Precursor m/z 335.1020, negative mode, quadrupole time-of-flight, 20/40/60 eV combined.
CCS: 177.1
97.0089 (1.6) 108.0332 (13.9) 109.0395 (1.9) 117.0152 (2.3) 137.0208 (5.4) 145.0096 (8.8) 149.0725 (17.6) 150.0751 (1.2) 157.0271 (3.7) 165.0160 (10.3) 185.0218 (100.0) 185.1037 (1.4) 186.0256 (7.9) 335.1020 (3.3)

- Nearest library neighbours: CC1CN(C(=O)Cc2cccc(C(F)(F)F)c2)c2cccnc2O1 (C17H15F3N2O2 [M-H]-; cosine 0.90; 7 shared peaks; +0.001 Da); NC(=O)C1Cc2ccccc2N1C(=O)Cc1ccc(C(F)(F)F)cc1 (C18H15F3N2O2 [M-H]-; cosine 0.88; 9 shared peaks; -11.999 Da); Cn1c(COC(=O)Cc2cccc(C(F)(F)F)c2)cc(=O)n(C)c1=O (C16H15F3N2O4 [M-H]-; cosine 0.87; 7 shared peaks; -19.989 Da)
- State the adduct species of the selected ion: [M-H]-
- Candidate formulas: C18H19F2O2P (+0.6 ppm), C17H15F3N2O2 (+2.1 ppm), C13H22Cl2N4O2 (-8.0 ppm), C23H13FN2 (+8.9 ppm); 81 CHNOPSFCl formulas within 10 ppm
- Which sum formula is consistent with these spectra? C17H15F3N2O2
- Main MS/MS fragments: 185.0218 C9H4F3O-, 149.0725 C8H9N2O-, 108.0332 C5H4N2O-
- Record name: 1-{3-methyl-1H,2H,3H-pyrido[2,3-b][1,4]oxazin-1-yl}-2-[4-(trifluoromethyl)phenyl]ethan-1-one
- Structure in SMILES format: CC1CN(C(=O)Cc2ccc(C(F)(F)F)cc2)c2cccnc2O1
